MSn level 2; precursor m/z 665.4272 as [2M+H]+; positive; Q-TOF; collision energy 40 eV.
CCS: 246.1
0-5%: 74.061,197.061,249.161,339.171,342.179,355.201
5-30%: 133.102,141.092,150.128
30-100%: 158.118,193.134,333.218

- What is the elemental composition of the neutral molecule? C19H28N2O3
- Formula, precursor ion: C38H57N4O6+
- Product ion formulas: 333.218 C19H29N2O3+; 193.134 C11H17N2O+; 158.118 C8H16NO2+; 141.092 C8H13O2+; 133.102 C10H13+
- Substructure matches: urea; benzene ring
- Structure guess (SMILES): Cc1cccc(C)c1CCNC(=O)NC1CCOC2(CCOC2)C1
- What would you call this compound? 1-[2-(2,6-dimethylphenyl)ethyl]-3-{2,6-dioxaspiro[4.5]decan-9-yl}urea
